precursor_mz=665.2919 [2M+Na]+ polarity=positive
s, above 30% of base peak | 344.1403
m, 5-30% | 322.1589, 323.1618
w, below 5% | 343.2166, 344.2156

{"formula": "C16H23N3O2S", "fragments": "344.1403 C16H23N3NaO2S+", "instrument": "Bruker timsTOF Pro 2", "collision_energy": "20 eV", "ccs": "263.0"}
